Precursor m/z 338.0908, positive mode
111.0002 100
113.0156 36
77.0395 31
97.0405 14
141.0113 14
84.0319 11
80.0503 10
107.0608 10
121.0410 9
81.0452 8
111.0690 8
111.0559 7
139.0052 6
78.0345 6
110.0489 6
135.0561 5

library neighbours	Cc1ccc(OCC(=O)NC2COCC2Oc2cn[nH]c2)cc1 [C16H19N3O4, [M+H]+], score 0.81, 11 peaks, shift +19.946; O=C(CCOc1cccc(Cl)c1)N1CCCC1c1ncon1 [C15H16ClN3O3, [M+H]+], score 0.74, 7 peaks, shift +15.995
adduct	[M+H]+
formula	C15H16ClN3O4
smiles	O=C(COc1ccccc1Cl)NC1COCC1Oc1cn[nH]c1
instrument	Bruker timsTOF Pro 2
collision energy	60 eV
ccs	171.2
